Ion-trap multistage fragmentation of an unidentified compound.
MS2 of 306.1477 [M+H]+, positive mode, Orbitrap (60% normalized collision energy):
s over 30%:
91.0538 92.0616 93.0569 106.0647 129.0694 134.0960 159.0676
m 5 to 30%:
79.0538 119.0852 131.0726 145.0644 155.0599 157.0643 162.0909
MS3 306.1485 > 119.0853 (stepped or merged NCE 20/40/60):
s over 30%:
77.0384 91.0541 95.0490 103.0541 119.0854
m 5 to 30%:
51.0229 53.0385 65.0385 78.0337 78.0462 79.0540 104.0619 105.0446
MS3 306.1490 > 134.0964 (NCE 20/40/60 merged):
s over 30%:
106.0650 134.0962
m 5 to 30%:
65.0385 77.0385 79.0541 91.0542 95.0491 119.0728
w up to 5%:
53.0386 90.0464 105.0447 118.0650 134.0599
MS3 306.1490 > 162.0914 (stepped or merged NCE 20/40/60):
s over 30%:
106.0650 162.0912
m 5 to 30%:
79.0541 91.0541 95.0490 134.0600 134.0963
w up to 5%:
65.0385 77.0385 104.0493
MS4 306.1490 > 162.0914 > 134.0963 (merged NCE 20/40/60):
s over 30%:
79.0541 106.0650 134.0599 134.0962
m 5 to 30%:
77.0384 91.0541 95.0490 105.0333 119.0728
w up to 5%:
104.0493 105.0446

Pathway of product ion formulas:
C20H20NO2+ -(C11H8O2)-> C9H12N+
C20H20NO2+ -(C10H8O)-> C10H12NO+ -(CO)-> C9H12N+
1. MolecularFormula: C20H19NO2
2. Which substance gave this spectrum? N-ethyl-2-(2-naphthyloxy)-N-phenylacetamide
3. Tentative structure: CCN(C(=O)COc1ccc2ccccc2c1)c1ccccc1
